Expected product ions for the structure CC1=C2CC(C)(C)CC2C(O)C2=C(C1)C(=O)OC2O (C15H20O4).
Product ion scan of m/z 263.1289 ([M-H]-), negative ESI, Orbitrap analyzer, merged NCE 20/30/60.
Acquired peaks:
        Product m/z  relative abundance          Annotation
             43.019                   2              C2H3O-
             44.998                   6               CHO2-
            145.066                   8             C10H9O-
            157.102                   3             C12H13-
            163.113                   3            C11H15O-
            173.133                   9             C13H17-
            175.113                  11            C12H15O-
            185.097                   4            C13H13O-
            189.128                   8            C13H17O-
            191.144                  13            C13H19O-
            201.128                 100            C14H17O-
            204.115                   2           C13H16O2-
            217.123                   4           C14H17O2-
            219.138                  53           C14H19O2-
            245.117                  66           C15H17O3-
            263.127                  26
